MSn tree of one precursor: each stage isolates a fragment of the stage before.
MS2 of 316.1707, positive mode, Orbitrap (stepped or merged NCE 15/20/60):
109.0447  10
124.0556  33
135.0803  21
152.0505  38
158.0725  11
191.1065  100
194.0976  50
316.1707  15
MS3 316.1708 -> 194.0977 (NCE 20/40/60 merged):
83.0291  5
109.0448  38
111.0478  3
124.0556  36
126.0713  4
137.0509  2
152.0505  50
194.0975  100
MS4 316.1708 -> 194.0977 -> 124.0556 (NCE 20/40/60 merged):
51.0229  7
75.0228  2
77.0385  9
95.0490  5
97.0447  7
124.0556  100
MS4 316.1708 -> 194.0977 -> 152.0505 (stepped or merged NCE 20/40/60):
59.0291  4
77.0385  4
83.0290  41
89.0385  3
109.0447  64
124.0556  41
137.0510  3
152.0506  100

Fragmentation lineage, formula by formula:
C19H23FNO2+ -(C8H10O)-> C11H13FNO+ -(C4H6O)-> C7H7FN+
C19H23FNO2+ -(C8H10O)-> C11H13FNO+ -(C3H6)-> C8H7FNO+
What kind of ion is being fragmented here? [M+H]+. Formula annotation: C19H22FNO2. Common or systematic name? N-(3-fluoro-2-methylphenyl)-4-(4-methoxy-2-methylphenyl)butanamide. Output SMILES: COc1ccc(CCCC(=O)Nc2cccc(F)c2C)c(C)c1.
